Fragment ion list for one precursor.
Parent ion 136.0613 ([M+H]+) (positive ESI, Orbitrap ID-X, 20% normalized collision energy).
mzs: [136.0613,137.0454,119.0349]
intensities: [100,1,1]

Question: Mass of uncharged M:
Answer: 135.0545
Question: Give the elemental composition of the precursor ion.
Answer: C5H6N5+
Question: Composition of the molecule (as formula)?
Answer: C5H5N5
Question: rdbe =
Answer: 6
Question: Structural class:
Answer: Organoheterocyclic compounds > Imidazopyrimidines > Purines and purine derivatives
Question: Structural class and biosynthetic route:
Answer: Alkaloids > Pseudoalkaloids
Question: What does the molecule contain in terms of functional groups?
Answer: imidazole, pyrimidine
Question: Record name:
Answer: adenine
Question: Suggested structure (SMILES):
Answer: Nc1ncnc2nc[nH]c12
Question: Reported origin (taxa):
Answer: Homo sapiens, Escherichia coli, Caenorhabditis elegans, Angelica sinensis, among others
